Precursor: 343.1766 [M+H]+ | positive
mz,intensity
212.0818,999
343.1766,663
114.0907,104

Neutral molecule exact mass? 342.1692
Which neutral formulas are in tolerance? C18H22N4O3 (+0.4 ppm), C11H22N10OS (-1.6 ppm), C10H26N6O5S (+2.3 ppm), C15H23FN4O4 (-3.0 ppm), C15H28F2O4S (+4.9 ppm); 26 CHNOPSFCl formulas within 5 ppm
Formula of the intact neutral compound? C18H22N4O3
Annotate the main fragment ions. 212.0818 C12H10N3O+, 114.0907 C6H12NO+
Best-matching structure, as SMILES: O=C(c1ccc(-c2n[nH]c(C3CC3)n2)cc1)N1CCOCC1CCO
Instrument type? Orbitrap ID-X
Which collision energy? NCE 20%
